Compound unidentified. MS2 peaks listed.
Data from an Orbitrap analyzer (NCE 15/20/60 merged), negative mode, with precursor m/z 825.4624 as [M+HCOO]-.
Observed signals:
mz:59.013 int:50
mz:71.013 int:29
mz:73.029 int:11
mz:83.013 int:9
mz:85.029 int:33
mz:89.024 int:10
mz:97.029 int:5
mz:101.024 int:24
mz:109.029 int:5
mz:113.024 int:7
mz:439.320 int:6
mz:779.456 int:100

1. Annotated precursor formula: C43H69O15-
2. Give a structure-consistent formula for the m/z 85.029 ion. C4H5O2-
3. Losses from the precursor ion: CH2O2 (formic acid from the adduct) to 779.456
4. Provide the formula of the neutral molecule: C42H68O13
5. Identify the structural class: Terpene glycosides
6. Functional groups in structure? alcohol; glycoside
7. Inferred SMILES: C1(C)(CO)C(OC2OC(C)C(O)C(OC3OC(CO)C(O)C(O)C3O)C2O)CCC2(C)C1CCC1(C)C2C=CC23OCC4(CCC(C)(C)CC42)C(O)CC13C
8. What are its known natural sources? Bupleurum falcatum, Bupleurum chinense, among others
